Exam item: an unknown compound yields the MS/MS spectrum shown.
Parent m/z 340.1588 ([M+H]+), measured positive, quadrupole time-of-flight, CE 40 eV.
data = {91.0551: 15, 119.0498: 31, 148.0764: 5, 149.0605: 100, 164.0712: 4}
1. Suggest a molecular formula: C17H25NO4S
2. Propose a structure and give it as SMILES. COC(=O)c1ccccc1CN(C)C1CCCCC1S(C)(=O)=O
